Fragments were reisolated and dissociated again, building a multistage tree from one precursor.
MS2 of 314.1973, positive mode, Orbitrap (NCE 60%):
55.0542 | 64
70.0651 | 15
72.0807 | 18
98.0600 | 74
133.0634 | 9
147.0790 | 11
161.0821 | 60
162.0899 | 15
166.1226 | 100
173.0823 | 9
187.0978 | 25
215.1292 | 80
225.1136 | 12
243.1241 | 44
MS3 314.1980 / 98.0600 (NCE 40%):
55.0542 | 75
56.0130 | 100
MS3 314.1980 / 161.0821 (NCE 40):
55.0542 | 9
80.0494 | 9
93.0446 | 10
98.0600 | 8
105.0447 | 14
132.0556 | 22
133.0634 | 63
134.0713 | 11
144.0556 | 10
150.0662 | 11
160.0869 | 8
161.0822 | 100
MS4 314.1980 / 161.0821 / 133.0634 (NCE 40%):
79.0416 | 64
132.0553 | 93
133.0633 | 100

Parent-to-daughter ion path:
C17H24N5O+, minus C12H16N4 gives C5H8NO+
C17H24N5O+, minus C9H15NO gives C8H9N4+, minus CH2N gives C7H7N3+
ADDUCT: [M+H]+
FORMULA: C17H23N5O
SMILES: C(=O)(C1CCN(c2ccnc3c2cnn3C)CC1)N1CCCC1
